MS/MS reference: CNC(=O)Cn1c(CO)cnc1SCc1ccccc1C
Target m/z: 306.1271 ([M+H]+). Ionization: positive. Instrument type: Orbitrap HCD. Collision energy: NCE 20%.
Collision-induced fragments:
	72.0808; 7
	105.0697; 100
	153.0116; 5
	171.0222; 3
	184.0538; 12
	245.0744; 4
	257.0742; 2
	261.0708; 10
	275.0851; 5
	306.1277; 32
